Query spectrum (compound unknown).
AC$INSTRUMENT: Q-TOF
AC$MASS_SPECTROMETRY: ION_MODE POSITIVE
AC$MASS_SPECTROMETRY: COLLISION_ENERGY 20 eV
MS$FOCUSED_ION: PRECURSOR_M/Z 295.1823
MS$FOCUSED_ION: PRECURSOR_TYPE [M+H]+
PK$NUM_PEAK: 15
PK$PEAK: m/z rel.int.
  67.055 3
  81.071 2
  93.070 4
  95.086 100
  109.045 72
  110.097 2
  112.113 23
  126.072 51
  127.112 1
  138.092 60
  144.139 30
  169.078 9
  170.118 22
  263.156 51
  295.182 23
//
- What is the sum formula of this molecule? C16H23FN2O2
- Which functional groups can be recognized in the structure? methoxy; urea; benzene ring; aryl fluoride
- Inferred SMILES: COCCC1(CNC(=O)NCc2ccc(F)cc2)CCC1
- Compound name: 1-[(4-fluorophenyl)methyl]-3-{[1-(2-methoxyethyl)cyclobutyl]methyl}urea
